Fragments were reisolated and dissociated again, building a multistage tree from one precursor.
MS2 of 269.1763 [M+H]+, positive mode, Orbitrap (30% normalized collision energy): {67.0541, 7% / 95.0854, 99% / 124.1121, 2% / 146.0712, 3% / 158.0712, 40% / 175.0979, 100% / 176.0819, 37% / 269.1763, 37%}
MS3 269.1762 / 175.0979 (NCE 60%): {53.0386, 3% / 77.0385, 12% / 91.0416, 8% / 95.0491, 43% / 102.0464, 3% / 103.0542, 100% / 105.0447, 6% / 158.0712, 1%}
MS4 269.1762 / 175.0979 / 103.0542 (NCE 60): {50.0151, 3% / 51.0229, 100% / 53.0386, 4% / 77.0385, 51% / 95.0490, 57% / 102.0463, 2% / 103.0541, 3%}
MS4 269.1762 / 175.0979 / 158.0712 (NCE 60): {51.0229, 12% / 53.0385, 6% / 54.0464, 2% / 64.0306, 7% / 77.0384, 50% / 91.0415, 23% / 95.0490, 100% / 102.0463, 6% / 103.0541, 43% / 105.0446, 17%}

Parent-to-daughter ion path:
C16H21N4+, minus C7H10 gives C9H11N4+, minus H3N gives C9H8N3+
{"formula": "C16H20N4", "smiles": "c1ccc(-n2cnc(CNC3CC4CCC3C4)n2)cc1"}
